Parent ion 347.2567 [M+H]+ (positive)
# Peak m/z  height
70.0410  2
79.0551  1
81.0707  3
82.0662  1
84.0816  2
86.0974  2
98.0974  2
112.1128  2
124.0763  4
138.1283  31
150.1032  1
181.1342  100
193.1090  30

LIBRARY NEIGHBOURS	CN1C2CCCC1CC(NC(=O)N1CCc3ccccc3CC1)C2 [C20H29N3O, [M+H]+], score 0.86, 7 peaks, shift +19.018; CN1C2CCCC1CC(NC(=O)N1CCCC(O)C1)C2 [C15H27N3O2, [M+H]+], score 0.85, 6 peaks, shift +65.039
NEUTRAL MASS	346.2481
FORMULA	C18H30N6O
PRECURSOR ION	C18H31N6O+
FRAGMENTS	193.1090 C9H13N4O+, 181.1342 C10H17N2O+, 138.1283 C9H16N+
DIAGNOSTIC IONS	84.0816 = tetrahydropyridinium (piperidine type)
SMILES	O=C(NC1CC(N2CCCCC2)C1)N1CCC(Cn2cncn2)CC1
INSTRUMENT	Bruker timsTOF Pro 2
COLLISION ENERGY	40 eV
